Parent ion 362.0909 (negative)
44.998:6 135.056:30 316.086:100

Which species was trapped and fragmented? [M+HCOO]-
Formulas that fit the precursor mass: C16H16ClN3O2 (-1.3 ppm), C12H14F3N5S (+1.6 ppm), C13H17ClFN3O3 (-4.9 ppm); 24 CHNOPSFCl formulas within 5 ppm
Elemental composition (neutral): C16H16ClN3O2
Name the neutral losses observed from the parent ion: CH2O2 (formic acid from the adduct) to 316.086
What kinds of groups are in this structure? amide, benzene ring, pyrimidine, aryl chloride
Structural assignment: O=C(NCCn1cnc(C2CC2)cc1=O)c1ccc(Cl)cc1
Which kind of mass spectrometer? Orbitrap ID-X
CE: 15% (normalized)
